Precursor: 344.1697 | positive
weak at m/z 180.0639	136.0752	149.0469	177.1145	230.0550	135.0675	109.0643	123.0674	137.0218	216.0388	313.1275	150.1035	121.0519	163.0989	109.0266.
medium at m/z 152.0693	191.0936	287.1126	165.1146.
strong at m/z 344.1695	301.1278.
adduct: [M+H]+
candidate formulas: C15H20F3N5O (+1.2 ppm), C16H25NO7 (-2.0 ppm), C14H24F3NO5 (+5.1 ppm), C17H21N5O3 (-5.9 ppm), C14H22FN5O4 (-9.2 ppm); 43 CHNOPSFCl formulas within 10 ppm
formula: C15H20F3N5O
fragments: 301.1278 C13H16F3N4O+, 287.1126 C12H14F3N4O+, 191.0936 C9H11N4O+, 180.0639 C7H9F3NO+, 152.0693 C6H9F3N+
smiles: CN1CC(C(=O)Nc2cncnc2N2CCCC2)C(C(F)(F)F)C1
instrument: Bruker timsTOF Pro 2
collision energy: stepped 20/40/60 eV
ccs: 175.4
